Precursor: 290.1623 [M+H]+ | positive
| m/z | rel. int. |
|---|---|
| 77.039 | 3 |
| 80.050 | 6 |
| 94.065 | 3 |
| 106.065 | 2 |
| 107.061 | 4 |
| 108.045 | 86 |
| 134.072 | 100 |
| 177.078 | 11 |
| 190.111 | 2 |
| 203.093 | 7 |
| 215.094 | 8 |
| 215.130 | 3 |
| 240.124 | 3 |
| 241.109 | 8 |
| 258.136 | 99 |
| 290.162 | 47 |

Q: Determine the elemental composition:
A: C14H19N5O2
Q: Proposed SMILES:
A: C1CC(NC(=O)c2ccn(C)c2)Cn2nc(COC)nc21
Q: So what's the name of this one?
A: N-[2-(methoxymethyl)-5H,6H,7H,8H-[1,2,4]triazolo[1,5-a]pyridin-6-yl]-1-methyl-1H-pyrrole-3-carboxamide
Q: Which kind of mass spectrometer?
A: Bruker timsTOF Pro 2
Q: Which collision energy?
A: stepped 20/40/60 eV
